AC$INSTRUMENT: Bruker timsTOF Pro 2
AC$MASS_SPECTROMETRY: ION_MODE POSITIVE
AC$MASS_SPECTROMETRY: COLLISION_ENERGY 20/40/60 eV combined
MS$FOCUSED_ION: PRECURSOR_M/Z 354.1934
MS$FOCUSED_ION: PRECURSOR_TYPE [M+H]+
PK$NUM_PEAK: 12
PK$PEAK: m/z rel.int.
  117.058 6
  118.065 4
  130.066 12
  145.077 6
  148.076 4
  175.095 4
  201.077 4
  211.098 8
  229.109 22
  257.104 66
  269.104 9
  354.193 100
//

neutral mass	353.1852
candidate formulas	C19H23N5O2 (+2.7 ppm), C14H24ClN9 (+5.1 ppm), C16H33ClNO3P (-7.2 ppm), C14H21F2N9 (-7.6 ppm), C13H28ClN5O4 (+8.9 ppm); 33 CHNOPSFCl formulas within 10 ppm
formula	C19H23N5O2
precursor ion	C19H24N5O2+
fragments	269.104 C14H13N4O2+, 257.104 C13H13N4O2+, 229.109 C12H13N4O+
smiles	Cc1c(-c2ccncc2)n[nH]c1NC(=O)C1CC(=O)N(C2CCCC2)C1
